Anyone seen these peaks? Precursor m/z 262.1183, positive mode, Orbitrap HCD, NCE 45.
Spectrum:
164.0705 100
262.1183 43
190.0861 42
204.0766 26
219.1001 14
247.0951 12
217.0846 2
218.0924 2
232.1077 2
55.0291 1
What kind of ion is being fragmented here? [M+H]+. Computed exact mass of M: 261.1113. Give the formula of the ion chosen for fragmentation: C13H16N3O3+. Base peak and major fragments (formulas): 247.0951 C12H13N3O3+, 219.1001 C11H13N3O2+, 204.0766 C10H10N3O2+. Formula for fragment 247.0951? C12H13N3O3+. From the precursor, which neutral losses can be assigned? CH3 (a methyl radical) to 247.0951. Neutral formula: C13H15N3O3. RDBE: 8. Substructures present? methoxy, benzene ring. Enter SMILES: COc1cc(OC)cc(-c2nnc3n2CCOC3)c1. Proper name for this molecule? 3-(3,5-dimethoxyphenyl)-5H,6H,8H-[1,2,4]triazolo[3,4-c][1,4]oxazine.
